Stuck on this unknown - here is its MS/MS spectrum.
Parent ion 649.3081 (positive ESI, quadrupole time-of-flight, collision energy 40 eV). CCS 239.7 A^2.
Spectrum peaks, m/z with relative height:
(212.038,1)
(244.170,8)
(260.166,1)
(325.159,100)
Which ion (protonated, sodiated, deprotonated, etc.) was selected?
[2M+H]+
Any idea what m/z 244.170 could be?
C16H22NO+
Formula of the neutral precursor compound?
C16H24N2O3S
Unsaturation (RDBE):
6
Which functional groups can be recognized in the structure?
amide, sulfonamide, benzene ring, piperidine
Structure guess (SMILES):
CCC1CCCCN1C(=O)c1cc(S(N)(=O)=O)c(C)cc1C
Common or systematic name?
5-(2-ethylpiperidine-1-carbonyl)-2,4-dimethylbenzene-1-sulfonamide
